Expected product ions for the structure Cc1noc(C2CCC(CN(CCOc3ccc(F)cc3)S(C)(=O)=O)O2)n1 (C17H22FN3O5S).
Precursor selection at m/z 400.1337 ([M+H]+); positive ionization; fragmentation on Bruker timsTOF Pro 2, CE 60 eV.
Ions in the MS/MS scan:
# medium [5–30 %]
65.039; 80.050; 95.029; 98.048; 123.060; 125.040
# tall [> 30 %]
82.065; 83.049; 93.034; 109.045; 111.057; 122.027; 126.092; 138.048
